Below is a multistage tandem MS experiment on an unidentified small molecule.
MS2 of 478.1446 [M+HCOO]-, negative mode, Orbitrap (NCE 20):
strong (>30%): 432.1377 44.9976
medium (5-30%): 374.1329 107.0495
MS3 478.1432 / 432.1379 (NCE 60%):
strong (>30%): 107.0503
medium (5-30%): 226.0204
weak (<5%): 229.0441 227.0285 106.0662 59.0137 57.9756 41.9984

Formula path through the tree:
C25H24N3O5S-, minus CH2O2 gives C24H22N3O3S-
1. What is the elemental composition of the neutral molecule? C24H23N3O3S
2. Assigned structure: CCN1C(=O)c2cccnc2Sc2cc(CNC(=O)COc3cccc(C)c3)ccc21
3. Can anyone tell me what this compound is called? N-[(6-ETHYL-5-OXO-5,6-DIHYDROPYRIDO[2,3-B][1,5]BENZOTHIAZEPIN-9-YL)METHYL]-2-(3-METHYLPHENOXY)ACETAMIDE
